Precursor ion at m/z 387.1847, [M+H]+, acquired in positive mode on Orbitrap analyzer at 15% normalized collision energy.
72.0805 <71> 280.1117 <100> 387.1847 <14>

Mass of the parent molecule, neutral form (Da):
386.1776
State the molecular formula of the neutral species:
C20H26N4O2S
Which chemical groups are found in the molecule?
amide, tertiary amine, thioether, benzene ring, pyrimidine
Which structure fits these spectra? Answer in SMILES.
CN(C)CCn1c2c(c(SCC(=O)NCc3ccccc3)nc1=O)CCC2
